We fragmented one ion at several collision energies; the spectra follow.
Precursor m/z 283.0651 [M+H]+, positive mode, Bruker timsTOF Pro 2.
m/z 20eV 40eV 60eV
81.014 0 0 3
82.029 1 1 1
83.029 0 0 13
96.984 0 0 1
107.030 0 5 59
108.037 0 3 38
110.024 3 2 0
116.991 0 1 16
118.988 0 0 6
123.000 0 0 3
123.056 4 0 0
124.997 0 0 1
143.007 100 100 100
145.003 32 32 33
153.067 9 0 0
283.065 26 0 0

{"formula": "C13H12ClFN2O2", "smiles": "Cc1cc(C(=O)N(C)Cc2c(F)cccc2Cl)on1"}
